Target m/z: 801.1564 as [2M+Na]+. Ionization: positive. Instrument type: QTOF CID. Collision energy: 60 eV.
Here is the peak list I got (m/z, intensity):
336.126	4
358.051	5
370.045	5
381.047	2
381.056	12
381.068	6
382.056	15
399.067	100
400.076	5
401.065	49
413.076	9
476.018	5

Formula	C20H20ClNO3S
Groups	amide; sulfone; benzene ring; aryl chloride
Name	N-(5-chloro-1,1-dioxo-2,3-dihydro-1lambda6-benzothiophen-3-yl)-4-cyclobutyl-N-methylbenzamide
Smiles	O=C(c1ccc(C2CCC2)cc1)N(C)C1CS(=O)(=O)c2ccc(Cl)cc21
